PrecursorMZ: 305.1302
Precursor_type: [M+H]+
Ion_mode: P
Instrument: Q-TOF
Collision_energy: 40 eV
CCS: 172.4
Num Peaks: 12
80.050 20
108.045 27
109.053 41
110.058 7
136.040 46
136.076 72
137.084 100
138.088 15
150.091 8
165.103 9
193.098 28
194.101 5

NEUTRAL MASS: 304.1223
PRECURSOR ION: C16H18FN2O3+
FRAGMENTS: 109.053 C6H7NO+, 108.045 C6H6NO+, 80.050 C5H6N+
FORMULA: C16H17FN2O3
RDBE: 9
GROUPS: amide; benzene ring; pyridine; aryl fluoride
SMILES: CC(CNC(=O)c1ccn(C)c(=O)c1)Oc1ccccc1F
NAME: N-[2-(2-fluorophenoxy)propyl]-1-methyl-2-oxo-1,2-dihydropyridine-4-carboxamide
